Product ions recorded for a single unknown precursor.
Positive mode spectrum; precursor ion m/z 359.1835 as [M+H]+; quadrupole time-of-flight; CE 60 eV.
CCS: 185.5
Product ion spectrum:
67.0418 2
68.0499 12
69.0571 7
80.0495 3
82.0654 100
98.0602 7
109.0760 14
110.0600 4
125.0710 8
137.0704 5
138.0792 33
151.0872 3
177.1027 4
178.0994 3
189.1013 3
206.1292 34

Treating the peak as [M+H]+ leaves a neutral of 359.1835 - 1.0073 = 358.1762 Da.
Mass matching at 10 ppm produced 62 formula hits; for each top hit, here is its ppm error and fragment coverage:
C14H23FN6O4 -0.7 ppm, 100%
C15H27N4O4P -2.1 ppm, 100%
C17H22N6O3 +2.5 ppm, 100%
C15H24F2N6S +3.1 ppm, 100%
C12H23ClN10O +4.9 ppm, 100%
Both C17H22N6O3 and C14H23FN6O4 account for the product ions equally. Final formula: C17H22N6O3 (+2.5 ppm, RDBE 10).
Product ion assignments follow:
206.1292 C11H16N3O+, loss of C6H7N3O2
137.0704 C7H9N2O+, loss of C10H14N4O2
125.0710 C6H9N2O+, loss of C11H14N4O2
109.0760 C6H9N2+, loss of C11H14N4O3
82.0654 C5H8N+, loss of C12H15N5O3
69.0571 C4H7N+, loss of C13H16N5O3
68.0499 C4H6N+, loss of C13H17N5O3
Cleavage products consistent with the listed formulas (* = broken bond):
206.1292 *C1CCCN1Cc1nc(O)cc(CC)n1
137.0704 *Cc1nc(O)cc(CC)n1
125.0710 *c1nc(O)cc(CC)n1
109.0760 *c1cc(CC)nc(*)n1
Matched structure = N-cyclopropyl-5-{1-[(4-ethyl-6-hydroxypyrimidin-2-yl)methyl]pyrrolidin-2-yl}-1,2,4-oxadiazole-3-carboxamide, C17H22N6O3, CCc1cc(O)nc(CN2CCCC2c2nc(C(=O)NC3CC3)no2)n1
